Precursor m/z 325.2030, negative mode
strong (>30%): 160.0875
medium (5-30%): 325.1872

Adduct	[M-H]-
Formula	C19H26N4O
Fragments	160.0875 C9H10N3-
Smiles	CC(NC(=O)NC1CCC2CCCC2C1)c1nc2ccccc2[nH]1
Instrument	Orbitrap ID-X
Collision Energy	20% (normalized)
